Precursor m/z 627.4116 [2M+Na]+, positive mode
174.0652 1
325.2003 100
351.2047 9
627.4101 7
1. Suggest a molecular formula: C17H26N4O
2. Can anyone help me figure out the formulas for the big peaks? 325.2003 C17H26N4NaO+
3. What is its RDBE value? 7
4. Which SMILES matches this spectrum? CC(NC(=O)NC12CC3CC(CC(C3)C1)C2)c1ccn(C)n1
5. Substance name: 1-(adamantan-1-yl)-3-[1-(1-methyl-1H-pyrazol-3-yl)ethyl]urea
6. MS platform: Bruker timsTOF Pro 2
7. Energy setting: 20/40/60 eV combined
8. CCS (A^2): 250.0
